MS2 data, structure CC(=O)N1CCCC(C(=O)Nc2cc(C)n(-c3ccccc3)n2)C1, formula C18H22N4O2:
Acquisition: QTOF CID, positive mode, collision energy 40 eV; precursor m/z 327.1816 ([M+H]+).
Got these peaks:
84.0817 41 C5H10N+
112.0764 100 C6H10NO+
126.0922 20 C7H12NO+
133.0768 3
154.0868 3 C8H12NO2+
157.0769 2 C10H9N2+
174.1034 87 C10H12N3+
186.1035 6 C11H12N3+
198.1031 2 C12H12N3+
267.1609 28 C16H19N4+
CCS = 179.6
